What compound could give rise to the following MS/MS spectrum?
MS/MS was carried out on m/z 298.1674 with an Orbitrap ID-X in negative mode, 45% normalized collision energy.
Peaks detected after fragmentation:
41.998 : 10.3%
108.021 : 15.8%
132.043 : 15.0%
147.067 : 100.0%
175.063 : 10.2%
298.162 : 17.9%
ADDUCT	[M-H]-
FORMULA	C16H21N5O
GROUPS	amide, pyrazole
SMILES	Cn1ccc(-c2[nH]ncc2C(=O)NC2CC23CCCCC3)n1
